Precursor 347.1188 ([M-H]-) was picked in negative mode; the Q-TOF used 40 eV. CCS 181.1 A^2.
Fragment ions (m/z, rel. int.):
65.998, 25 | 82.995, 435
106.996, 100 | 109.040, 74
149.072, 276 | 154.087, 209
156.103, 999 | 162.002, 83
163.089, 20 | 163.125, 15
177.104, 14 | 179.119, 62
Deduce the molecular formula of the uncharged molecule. C16H20N4O3S
Please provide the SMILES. O=C(O)CCC1CCCN(C(=O)c2cn(Cc3cccs3)nn2)C1
